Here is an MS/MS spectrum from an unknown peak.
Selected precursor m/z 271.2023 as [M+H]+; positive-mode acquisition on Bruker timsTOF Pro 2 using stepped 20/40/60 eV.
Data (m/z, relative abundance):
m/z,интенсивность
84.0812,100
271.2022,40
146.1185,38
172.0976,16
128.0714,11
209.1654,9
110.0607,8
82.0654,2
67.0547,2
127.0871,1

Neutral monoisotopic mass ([M+H]+): 271.2023 - 1.0073 = 270.1950 Da
For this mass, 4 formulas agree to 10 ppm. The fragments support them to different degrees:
C14H26N2O3 +2.5 ppm, 100%
C12H23FN6 -6.7 ppm, 56%
C14H26F4 -7.6 ppm, 0%
C7H23FN8O2 +8.2 ppm, 25%
Flag: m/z 146.1185 has no C12H23FN6-derived formula; C14H26N2O3 gives C7H16NO2+.
In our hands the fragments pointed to C14H26N2O3: +2.5 ppm, RDBE 3.
Assign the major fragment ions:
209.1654 C12H21N2O+, loss of C2H6O2
172.0976 C8H14NO3+, loss of C6H13N
146.1185 C7H16NO2+, loss of C7H11NO
128.0714 C6H10NO2+, loss of C8H17NO
84.0812 C5H10N+, loss of C9H17NO3; tetrahydropyridinium (piperidine type)
Bond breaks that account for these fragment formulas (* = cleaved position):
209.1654 *C1CCCN(C(=O)NCC2(C)CCC2)C1
172.0976 *C(=O)N1CCCC(OCCO)C1
146.1185 *N1CCCC(OCCO)C1
128.0714 *OC1CCCN(C(*)=O)C1
Candidate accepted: CC1(CNC(=O)N2CCCC(OCCO)C2)CCC1, C14H26N2O3.
